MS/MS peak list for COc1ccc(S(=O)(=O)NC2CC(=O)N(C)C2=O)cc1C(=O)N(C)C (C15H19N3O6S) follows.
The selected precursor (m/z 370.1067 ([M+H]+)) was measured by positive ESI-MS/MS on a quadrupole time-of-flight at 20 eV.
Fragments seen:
**>30%** 242.0489 [C10H12NO4S+] / 325.0495 [C13H13N2O6S+] / 370.1075 [C15H20N3O6S+]
**5-30%** 178.0869 [C10H12NO2+] / 194.0818
**<5%** 146.0607 [C9H8NO+] / 180.1025 [C10H14NO2+]
Collision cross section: 180.8
